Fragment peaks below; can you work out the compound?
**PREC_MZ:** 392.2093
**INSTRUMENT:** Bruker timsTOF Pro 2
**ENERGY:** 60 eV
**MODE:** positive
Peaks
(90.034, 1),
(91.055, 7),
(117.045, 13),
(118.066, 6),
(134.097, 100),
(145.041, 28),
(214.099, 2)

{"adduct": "[M+H]+", "neutral_mass": "391.2008", "precursor_ion": "C22H26N5O2+", "fragments": "145.041 C8H5N2O+, 134.097 C9H12N+, 118.066 C8H8N+, 117.045 C7H5N2+, 91.055 C7H7+", "diagnostic_ions": "91.055 = benzyl/tropylium", "formula": "C22H25N5O2", "rdbe": "13", "groups": "amide; tertiary amine; benzene ring; piperazine; imidazole", "smiles": "CN(C)C(C(=O)N1CCN(C(=O)c2ccc3[nH]cnc3c2)CC1)c1ccccc1"}
